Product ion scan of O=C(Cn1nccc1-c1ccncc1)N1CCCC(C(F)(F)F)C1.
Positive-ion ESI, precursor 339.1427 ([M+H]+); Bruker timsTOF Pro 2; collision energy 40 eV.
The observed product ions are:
MAJOR, >30%: 158.0718; 186.0665; 339.1433
MODERATE, 5-30%: 146.0718
MINOR, <5%: 131.0611
